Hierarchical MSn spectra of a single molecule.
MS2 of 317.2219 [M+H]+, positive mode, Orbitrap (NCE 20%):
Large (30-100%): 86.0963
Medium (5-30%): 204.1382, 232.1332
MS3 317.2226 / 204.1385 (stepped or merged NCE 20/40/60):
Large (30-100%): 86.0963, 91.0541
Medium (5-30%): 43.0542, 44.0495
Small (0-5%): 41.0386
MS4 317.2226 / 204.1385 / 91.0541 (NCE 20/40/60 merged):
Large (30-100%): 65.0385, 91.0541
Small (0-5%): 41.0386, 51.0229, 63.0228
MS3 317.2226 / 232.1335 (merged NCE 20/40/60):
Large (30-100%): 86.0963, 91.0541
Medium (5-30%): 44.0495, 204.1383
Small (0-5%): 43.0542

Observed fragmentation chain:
C19H29N2O2+, minus C6H11NO gives C13H18NO+, minus C6H11NO gives C7H7+
C19H29N2O2+, minus C5H11N gives C14H18NO2+
- Formula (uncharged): C19H28N2O2
- Assigned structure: C1CCCCN1C(=O)C(CC(C)C)NC(=O)Cc1ccccc1
